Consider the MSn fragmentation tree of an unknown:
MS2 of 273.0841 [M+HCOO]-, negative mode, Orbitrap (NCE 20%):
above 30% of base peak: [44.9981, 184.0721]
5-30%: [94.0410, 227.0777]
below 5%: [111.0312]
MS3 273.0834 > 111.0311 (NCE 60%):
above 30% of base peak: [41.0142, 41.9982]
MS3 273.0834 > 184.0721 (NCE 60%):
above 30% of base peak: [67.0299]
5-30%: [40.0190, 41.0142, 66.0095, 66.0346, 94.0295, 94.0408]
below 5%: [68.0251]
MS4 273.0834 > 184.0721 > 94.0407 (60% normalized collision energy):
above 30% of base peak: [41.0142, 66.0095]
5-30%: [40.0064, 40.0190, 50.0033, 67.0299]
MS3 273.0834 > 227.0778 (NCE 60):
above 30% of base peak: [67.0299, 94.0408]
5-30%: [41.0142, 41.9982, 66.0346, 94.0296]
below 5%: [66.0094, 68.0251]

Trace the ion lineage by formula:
C9H13N4O6- -(C6H10O5)-> C3H3N4O-
C9H13N4O6- -(C2H3NO3)-> C7H10N3O3- -(C3H6O3)-> C4H4N3-
C9H13N4O6- -(CH2O2)-> C8H11N4O4-
Formula	C8H12N4O4
Smiles	Nc1ncn(C2CC(O)C(CO)O2)c(=O)n1
Name	Decitabine
